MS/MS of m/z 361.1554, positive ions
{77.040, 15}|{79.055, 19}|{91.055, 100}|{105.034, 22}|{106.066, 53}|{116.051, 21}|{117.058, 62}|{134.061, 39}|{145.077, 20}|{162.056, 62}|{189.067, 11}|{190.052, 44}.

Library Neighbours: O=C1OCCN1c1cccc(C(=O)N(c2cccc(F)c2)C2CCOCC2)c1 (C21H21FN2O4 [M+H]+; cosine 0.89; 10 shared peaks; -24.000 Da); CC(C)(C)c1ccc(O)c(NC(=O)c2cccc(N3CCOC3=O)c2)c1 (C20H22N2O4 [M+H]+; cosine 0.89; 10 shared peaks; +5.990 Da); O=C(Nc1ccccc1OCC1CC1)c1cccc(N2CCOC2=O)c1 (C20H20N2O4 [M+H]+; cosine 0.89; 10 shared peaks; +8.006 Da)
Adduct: [M+H]+
Neutral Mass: 360.1474
Candidate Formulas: C17H23F3N2OS (-0.5 ppm), C22H20N2O3 (+2.0 ppm), C14H21F5N2O3 (+2.5 ppm), C11H20N8O6 (-6.8 ppm), C13H23F3N2O6 (-7.5 ppm); 89 CHNOPSFCl formulas within 10 ppm
Formula: C22H20N2O3
Groups: amide, carbamate, benzene ring
Smiles: CCN(C(=O)c1cccc(N2CCOC2=O)c1)c1cccc2ccccc12
Instrument: Bruker timsTOF Pro 2
Collision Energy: 60 eV
Ccs: 182.8
